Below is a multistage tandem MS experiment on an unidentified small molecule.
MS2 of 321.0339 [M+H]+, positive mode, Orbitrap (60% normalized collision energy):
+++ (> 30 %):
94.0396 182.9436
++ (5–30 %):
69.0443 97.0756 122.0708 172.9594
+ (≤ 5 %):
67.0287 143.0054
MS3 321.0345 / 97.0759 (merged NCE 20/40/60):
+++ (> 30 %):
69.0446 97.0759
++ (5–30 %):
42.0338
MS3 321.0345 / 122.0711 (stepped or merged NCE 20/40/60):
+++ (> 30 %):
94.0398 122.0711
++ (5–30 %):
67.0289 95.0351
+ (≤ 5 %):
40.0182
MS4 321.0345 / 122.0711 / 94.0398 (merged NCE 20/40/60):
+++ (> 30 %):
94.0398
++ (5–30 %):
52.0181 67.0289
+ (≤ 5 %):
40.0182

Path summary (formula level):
C13H14BrN4O+, minus C8H5BrN2O gives C5H9N2+
C13H14BrN4O+, minus C7H6BrNO gives C6H8N3+, minus C2H4 gives C4H4N3+
{"formula": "C13H13BrN4O", "smiles": "CCn1cc(C=NNC(=O)c2ccc(Br)cc2)cn1"}
